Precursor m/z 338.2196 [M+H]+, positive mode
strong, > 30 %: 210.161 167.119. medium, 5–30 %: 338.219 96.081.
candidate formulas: C13H28FN5O4 (-0.6 ppm), C16H27N5O3 (+2.8 ppm), C16H30ClF2N3 (+8.0 ppm); 15 CHNOPSFCl formulas within 10 ppm
formula: C16H27N5O3
rdbe: 6
groups: methoxy, tertiary amine, urea, piperidine
smiles: CCN1CCN(C2CCN(Cc3nc(CCOC)no3)CC2)C1=O
instrument: Bruker timsTOF Pro 2
collision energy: 20 eV
ccs: 181.3
